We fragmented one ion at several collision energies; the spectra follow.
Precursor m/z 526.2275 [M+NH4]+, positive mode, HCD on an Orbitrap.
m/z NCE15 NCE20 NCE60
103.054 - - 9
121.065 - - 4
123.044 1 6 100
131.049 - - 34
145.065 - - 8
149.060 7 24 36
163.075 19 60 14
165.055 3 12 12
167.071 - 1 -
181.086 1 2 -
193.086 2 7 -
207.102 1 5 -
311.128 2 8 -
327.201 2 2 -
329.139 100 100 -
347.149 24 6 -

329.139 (C19H21O5+) is most intense at low collision energy but is overtaken by 123.044 (C7H7O2+) at high collision energy.
FRAGMENTS	347.149 C19H23O6+, 329.139 C19H21O5+, 165.055 C9H9O3+, 163.075 C10H11O2+, 149.060 C9H9O2+, 131.049 C9H7O+, 123.044 C7H7O2+
FORMULA	C25H32O11
CLASS	Diarylheptanoids / Linear diarylheptanoids
NAME	Hirsutanonol5-O-glucoside
SMILES	O=C(CCc1ccc(O)c(O)c1)CC(CCc1ccc(O)c(O)c1)OC1OC(CO)C(O)C(O)C1O
